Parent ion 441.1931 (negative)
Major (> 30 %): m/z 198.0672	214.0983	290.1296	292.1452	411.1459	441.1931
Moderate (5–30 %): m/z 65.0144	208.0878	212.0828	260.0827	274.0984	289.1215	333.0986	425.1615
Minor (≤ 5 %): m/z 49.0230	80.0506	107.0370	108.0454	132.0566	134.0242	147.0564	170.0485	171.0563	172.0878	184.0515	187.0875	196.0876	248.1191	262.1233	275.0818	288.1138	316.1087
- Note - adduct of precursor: [M-H]-
- State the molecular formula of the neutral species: C26H26N4O3
- Identify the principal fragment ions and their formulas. 425.1615 C25H21N4O3-, 411.1459 C24H19N4O3-, 292.1452 C18H18N3O-, 290.1296 C18H16N3O-, 274.0984 C17H12N3O-, 214.0983 C12H12N3O-, 212.0828 C12H10N3O-, 198.0672 C11H8N3O-
- Tentative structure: COc1cccc(NC(=O)c2cnn3c2NC2=C(C(=O)CC(C)(C)C2)C3c2ccccc2)c1
- Which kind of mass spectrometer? Orbitrap ID-X, MSn scans merged into one pseudo-MS2
- Collision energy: stepped or merged NCE 20/40/60
